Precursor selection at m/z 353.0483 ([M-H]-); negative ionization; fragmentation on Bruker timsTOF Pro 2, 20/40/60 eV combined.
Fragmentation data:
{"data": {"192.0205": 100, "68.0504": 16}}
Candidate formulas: C14H21Cl2O4P (+0.4 ppm), C14H15ClN4O3S (+0.7 ppm), C12H17ClF5O2P (-5.4 ppm), C15H15F5S2 (+5.8 ppm); 148 CHNOPSFCl formulas within 10 ppm
Elemental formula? C14H15ClN4O3S
SMILES: CCn1nncc1C(=O)N(C)C1CS(=O)(=O)c2ccc(Cl)cc21
